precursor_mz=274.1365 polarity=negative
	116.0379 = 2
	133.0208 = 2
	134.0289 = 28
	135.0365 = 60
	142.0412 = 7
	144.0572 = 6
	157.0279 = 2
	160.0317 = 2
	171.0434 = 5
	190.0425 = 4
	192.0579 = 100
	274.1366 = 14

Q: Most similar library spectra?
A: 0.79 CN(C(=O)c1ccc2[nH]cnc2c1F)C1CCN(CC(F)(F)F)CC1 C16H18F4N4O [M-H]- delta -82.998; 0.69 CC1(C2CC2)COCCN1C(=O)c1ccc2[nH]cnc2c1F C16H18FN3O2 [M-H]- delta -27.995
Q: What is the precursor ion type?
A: [M-H]-
Q: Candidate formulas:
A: C7H20ClF2N7 (+0.4 ppm), C15H18FN3O (+1.4 ppm), C18H17N3 (+5.6 ppm), C15H21N3S (-6.7 ppm); 12 CHNOPSFCl formulas within 10 ppm
Q: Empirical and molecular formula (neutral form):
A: C15H18FN3O
Q: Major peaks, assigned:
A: 192.0579 C9H7FN3O-; 144.0572 C8H6N3-; 142.0412 C8H4N3-; 135.0365 C7H4FN2-; 134.0289 C7H3FN2-
Q: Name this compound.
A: 4-fluoro-N-methyl-N-(1-methylcyclopentyl)-1H-1,3-benzodiazole-5-carboxamide
Q: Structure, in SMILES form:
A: CN(C(=O)c1ccc2[nH]cnc2c1F)C1(C)CCCC1
Q: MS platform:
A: Bruker timsTOF Pro 2
Q: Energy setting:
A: 40 eV
Q: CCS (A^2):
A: 166.5
